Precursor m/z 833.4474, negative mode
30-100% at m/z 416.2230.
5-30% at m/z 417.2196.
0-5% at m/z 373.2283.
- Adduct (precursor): [2M-H]-
- How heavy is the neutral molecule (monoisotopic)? 417.2264
- Give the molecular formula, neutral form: C22H31N3O5
- Ring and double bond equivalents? 9
- Which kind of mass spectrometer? Bruker timsTOF Pro 2
- Which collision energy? 40 eV
- Collision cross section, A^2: 272.1
